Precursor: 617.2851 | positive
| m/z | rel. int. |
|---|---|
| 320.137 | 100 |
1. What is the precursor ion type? [2M+Na]+
2. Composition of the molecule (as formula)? C17H19N3O2
3. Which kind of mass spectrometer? Bruker timsTOF Pro 2
4. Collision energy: 40 eV
5. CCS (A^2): 236.7
